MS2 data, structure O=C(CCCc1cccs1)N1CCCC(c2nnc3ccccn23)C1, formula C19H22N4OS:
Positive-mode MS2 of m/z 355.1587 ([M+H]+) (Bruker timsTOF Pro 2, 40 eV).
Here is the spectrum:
mz 97.0114 abund 10 "C5H5S+" | mz 134.0720 abund 7 "C7H8N3+" | mz 135.0269 abund 5 "C8H7S+" | mz 146.0721 abund 9 "C8H8N3+" | mz 153.0380 abund 10 "C8H9OS+" | mz 174.1033 abund 75 "C10H12N3+" | mz 186.1032 abund 7 "C11H12N3+" | mz 203.1298 abund 100 "C11H15N4+"
